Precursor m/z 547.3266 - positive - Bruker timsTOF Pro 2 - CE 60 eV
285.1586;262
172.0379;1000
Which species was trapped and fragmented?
[2M+Na]+
MolecularFormula:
C15H22N2O2
Ion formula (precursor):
C30H44N4NaO4+
Fragmentation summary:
172.0379 C8H7NNaO2+
Inferred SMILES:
Cc1cc(C)c(C(=O)N2CCCCCCC2)c(=O)[nH]1
What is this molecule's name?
3-(azocane-1-carbonyl)-4,6-dimethyl-1,2-dihydropyridin-2-one
